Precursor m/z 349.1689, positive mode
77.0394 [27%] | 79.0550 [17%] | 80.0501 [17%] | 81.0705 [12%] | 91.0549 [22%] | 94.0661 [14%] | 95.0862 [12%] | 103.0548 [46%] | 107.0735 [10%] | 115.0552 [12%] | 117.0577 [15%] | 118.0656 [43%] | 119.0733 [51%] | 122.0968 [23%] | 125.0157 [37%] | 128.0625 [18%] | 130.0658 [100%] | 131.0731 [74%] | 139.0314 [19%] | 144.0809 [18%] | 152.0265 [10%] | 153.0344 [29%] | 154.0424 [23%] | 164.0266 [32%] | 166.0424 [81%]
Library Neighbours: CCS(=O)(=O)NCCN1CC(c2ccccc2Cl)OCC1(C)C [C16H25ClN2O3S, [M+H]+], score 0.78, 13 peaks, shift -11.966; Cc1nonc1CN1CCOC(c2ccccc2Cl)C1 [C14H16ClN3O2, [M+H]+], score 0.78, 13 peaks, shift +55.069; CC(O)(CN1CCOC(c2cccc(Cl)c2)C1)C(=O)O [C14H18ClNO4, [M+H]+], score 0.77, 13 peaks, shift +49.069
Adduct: [M+H]+
Formula: C19H25ClN2O2
Groups: tertiary amine; nitrile; benzene ring; morpholine; aryl chloride
Smiles: C1CC(C#N)(CCCN2CCOC(c3cccc(Cl)c3)C2)CCO1
Instrument: Bruker timsTOF Pro 2
Collision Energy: 60 eV
